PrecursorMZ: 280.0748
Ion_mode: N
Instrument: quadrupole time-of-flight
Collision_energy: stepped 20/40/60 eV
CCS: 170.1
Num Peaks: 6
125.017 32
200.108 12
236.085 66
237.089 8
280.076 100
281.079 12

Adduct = [M-H]-
Neutral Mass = 281.0819
Precursor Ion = C14H15ClNO3-
Fragments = 236.085 C13H15ClNO-, 200.108 C13H14NO-, 125.017 C7H6Cl-
Neutral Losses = CO2 (carbon dioxide) to 236.085
Formula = C14H16ClNO3
Rdbe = 7
Groups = carboxylic acid, amide, benzene ring, aryl chloride
Smiles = Cc1cc(C(=O)NC2(C(=O)O)CCCC2)ccc1Cl
